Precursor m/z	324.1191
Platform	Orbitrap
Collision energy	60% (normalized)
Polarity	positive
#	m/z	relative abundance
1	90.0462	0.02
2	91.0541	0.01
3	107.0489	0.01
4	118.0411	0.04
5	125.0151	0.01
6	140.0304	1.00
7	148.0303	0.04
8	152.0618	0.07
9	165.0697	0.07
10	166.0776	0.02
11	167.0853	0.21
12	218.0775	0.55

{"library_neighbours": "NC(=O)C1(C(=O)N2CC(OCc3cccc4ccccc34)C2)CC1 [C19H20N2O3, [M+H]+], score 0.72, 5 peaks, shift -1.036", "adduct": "[M+H]+", "formula": "C20H15F2NO", "precursor_ion": "C20H16F2NO+", "smiles": "c1cccc(C(C(=O)Nc2c(F)cccc2F)c2ccccc2)c1"}
